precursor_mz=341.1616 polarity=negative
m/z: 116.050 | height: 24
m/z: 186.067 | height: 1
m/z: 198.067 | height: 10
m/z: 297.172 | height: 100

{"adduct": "[M-H]-", "candidate_formulas": "C18H22N4O3 (-0.9 ppm), C17H30Cl2F2 (-1.1 ppm), C16H19FN8 (-8.2 ppm), C10H27ClN8OS (-8.3 ppm), C13H28ClFN4OS (+9.5 ppm); 48 CHNOPSFCl formulas within 10 ppm", "formula": "C18H22N4O3", "fragments": "297.172 C17H21N4O-; 198.067 C11H8N3O-", "smiles": "CN(C)C(CNC(=O)c1cc(C(=O)O)n(-c2ccccc2)n1)C1CC1", "instrument": "Bruker timsTOF Pro 2", "collision_energy": "20/40/60 eV combined", "ccs": "258.1"}
